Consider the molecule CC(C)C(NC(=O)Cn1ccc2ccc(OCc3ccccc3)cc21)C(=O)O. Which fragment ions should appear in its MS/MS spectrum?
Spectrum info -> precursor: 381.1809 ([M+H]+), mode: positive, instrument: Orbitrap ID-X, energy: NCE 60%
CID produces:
(65.038,2.9) C5H5+
(91.054,100.0) C7H7+
(145.052,2.6) C9H7NO+
(146.060,8.8) C9H8NO+
(158.060,4.0) C10H8NO+
(236.107,11.1) C16H14NO+
